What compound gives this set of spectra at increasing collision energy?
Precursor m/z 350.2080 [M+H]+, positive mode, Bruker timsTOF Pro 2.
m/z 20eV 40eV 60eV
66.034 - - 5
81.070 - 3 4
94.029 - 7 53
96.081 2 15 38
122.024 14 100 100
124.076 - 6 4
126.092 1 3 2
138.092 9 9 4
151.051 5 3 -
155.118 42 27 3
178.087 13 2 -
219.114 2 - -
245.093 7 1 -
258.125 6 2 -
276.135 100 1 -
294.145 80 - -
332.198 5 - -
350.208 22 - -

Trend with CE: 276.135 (C14H18N3O3+) dominant early, 122.024 (C6H4NO2+) dominant late.
1. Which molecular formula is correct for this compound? C18H27N3O4
2. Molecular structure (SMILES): CNC(=O)CC1(O)CCCN(C(=O)c2cccnc2OCC(C)C)C1
